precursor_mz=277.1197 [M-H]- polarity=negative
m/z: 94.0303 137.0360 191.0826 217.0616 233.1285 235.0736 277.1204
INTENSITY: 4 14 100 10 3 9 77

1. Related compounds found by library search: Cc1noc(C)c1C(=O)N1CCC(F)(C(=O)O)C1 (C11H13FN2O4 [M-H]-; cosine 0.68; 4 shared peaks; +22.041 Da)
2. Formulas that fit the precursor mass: C14H18N2O4 (+1.1 ppm), C11H19FN2O5 (-3.0 ppm), C15H19FN2S (+6.0 ppm); 19 CHNOPSFCl formulas within 10 ppm
3. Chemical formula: C14H18N2O4
4. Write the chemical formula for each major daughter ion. 235.0736 C11H11N2O4-; 217.0616 C11H9N2O3-; 191.0826 C10H11N2O2-; 137.0360 C6H5N2O2-; 94.0303 C5H4NO-
5. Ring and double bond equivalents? 7
6. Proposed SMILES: CC(C)Oc1cccnc1C(=O)N1CCC(C(=O)O)C1
7. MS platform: Bruker timsTOF Pro 2
8. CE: 20 eV
9. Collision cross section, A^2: 163.2
